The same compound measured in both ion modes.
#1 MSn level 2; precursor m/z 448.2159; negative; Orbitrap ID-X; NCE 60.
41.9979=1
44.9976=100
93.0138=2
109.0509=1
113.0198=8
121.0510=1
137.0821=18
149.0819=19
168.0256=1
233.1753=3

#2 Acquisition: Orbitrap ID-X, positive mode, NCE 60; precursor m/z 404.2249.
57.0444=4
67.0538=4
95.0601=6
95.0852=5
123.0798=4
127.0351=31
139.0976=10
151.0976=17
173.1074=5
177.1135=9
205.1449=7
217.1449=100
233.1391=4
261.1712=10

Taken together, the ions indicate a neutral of 403.2177 from 448.2159 as [M+HCOO]-; 403.2176 from 404.2249 as [M+H]+.
1. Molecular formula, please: C21H27F2N5O
2. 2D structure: CCNc1cc(N2CCCC(CCC(=O)NCc3cc(F)cc(F)c3)C2)ncn1
